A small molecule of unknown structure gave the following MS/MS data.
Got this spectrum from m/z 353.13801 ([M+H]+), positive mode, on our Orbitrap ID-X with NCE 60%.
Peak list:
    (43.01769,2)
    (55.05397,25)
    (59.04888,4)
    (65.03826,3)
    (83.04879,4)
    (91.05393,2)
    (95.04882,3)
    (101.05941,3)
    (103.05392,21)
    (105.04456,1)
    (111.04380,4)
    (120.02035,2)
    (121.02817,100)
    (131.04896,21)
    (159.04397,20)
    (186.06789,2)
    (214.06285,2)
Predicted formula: C21H20O5. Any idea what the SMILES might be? C#CCOc1ccc(C(=O)c2ccc(OCCCCC(=O)O)cc2)cc1.
